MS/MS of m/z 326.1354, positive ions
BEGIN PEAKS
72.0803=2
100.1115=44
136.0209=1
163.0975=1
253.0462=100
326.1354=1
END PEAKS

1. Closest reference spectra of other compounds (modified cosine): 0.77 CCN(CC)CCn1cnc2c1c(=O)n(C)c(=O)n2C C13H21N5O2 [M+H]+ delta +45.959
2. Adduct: [M+H]+
3. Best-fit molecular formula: C15H23N3OS2
4. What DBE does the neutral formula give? 6
5. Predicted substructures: tertiary amine, thioether, thiophene, pyrimidine
6. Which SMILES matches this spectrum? CCN(CC)CCOc1nc(SC)nc2sc(C)c(C)c12
7. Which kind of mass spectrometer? Orbitrap ID-X
8. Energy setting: NCE 30%
